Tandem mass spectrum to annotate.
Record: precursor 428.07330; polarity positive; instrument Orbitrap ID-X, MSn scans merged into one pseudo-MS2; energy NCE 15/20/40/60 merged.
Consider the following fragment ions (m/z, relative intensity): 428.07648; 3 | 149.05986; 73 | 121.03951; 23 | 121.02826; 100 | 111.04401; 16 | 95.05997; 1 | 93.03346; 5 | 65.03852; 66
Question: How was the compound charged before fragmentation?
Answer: [M+H]+
Question: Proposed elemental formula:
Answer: C20H17N3O4S2
Question: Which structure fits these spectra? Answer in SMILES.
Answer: CCOc1ccc(-c2nc(-c3ccc(NS(=O)(=O)c4cccs4)cc3)no2)cc1
